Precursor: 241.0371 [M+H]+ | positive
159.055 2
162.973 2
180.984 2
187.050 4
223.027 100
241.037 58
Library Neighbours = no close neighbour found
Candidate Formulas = C10H9ClN2O3 (-1.4 ppm), C7H12O7S (-2.3 ppm), C6H7F3N4OS (+2.3 ppm), C8H13FO3S2 (+3.4 ppm); 8 CHNOPSFCl formulas within 5 ppm
Formula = C10H9ClN2O3
Neutral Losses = H2O (water) to 223.027
Rdbe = 7
Smiles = O=C1NCCN1c1cc(C(=O)O)ccc1Cl
Instrument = Orbitrap ID-X
Collision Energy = NCE 20
